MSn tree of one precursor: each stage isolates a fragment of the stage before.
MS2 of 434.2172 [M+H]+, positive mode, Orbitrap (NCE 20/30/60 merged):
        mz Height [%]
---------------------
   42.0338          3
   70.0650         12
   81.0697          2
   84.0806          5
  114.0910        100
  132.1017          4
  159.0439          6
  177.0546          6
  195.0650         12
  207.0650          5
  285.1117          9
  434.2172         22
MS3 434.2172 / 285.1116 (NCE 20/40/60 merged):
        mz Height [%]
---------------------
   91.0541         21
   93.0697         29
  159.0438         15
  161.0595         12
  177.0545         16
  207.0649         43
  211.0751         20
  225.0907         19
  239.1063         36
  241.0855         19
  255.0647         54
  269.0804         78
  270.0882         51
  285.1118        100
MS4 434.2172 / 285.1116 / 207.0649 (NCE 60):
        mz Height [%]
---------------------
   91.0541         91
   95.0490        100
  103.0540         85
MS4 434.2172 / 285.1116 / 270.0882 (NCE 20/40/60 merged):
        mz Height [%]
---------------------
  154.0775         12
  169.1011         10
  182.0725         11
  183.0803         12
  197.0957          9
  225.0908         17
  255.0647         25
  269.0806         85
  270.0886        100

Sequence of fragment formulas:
C23H32NO7+, minus C6H15NO3 gives C17H17O4+, minus C6H6 gives C11H11O4+
C23H32NO7+, minus C6H15NO3 gives C17H17O4+, minus CH3 gives C16H14O4+
FORMULA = C23H31NO7
SMILES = COc1c(C)c2c(c(O)c1CC=C(C)CCC(=O)OCCN1CCOCC1)C(=O)OC2
NAME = mycophenolate mofetil
